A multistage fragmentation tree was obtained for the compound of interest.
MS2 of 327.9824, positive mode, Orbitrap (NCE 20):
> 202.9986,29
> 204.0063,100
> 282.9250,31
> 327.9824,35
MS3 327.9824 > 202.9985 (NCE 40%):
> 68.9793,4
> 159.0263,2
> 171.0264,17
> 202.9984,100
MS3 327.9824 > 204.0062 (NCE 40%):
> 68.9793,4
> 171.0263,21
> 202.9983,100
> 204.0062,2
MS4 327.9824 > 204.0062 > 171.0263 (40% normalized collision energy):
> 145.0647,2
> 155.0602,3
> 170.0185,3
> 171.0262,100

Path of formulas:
C13H15BrNS2+ -(C2H8BrN)-> C11H7S2+
C13H15BrNS2+ -(C2H7BrN)-> C11H8S2+ -(HS)-> C11H7S+
adduct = [M+H]+
formula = C13H14BrNS2
smiles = C(c1ccccc1Sc1ccc(Br)s1)N(C)C
